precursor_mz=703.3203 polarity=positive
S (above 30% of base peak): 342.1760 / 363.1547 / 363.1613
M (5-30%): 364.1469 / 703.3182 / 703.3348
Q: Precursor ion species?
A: [2M+Na]+
Q: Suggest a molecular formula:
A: C17H20N6O2
Q: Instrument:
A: Bruker timsTOF Pro 2
Q: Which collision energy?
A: 20 eV
Q: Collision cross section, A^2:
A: 260.2
